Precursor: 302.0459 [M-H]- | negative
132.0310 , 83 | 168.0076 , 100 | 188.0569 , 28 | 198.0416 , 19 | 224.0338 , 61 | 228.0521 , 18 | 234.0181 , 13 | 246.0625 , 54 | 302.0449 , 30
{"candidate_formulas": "C10H11ClFN5O3 (-0.9 ppm), C9H15ClFNO7 (+3.5 ppm), C15H10FNO5 (-3.7 ppm); 29 CHNOPSFCl formulas within 5 ppm", "formula": "C10H11ClFN5O3", "precursor_ion": "C10H10ClFN5O3-", "fragments": "246.0625 C10H8N5O3-, 234.0181 C9H5ClN5O-, 228.0521 C10H6N5O2-, 224.0338 C8H7ClN5O-, 198.0416 C9H4N5O-, 188.0569 C8H6N5O-, 168.0076 C5H3ClN5-, 132.0310 C5H2N5-", "name": "Clofarabine", "smiles": "Nc1nc(Cl)nc2c1ncn2C1OC(CO)C(O)C1F", "instrument": "Orbitrap ID-X", "collision_energy": "NCE 30%"}
